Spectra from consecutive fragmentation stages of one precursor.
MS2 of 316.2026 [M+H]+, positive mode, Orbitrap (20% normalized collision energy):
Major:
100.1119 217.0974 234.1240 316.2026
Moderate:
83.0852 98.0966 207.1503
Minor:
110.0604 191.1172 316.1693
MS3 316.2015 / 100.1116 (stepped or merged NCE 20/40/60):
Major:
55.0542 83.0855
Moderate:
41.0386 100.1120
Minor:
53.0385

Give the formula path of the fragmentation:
C18H26N3O2+, minus C12H12N2O2 gives C6H14N+
Question: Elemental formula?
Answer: C18H25N3O2
Question: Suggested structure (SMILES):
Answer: c1cc(NC(=O)NC2CCCCC2)cc(NC(=O)C2CC2)c1C
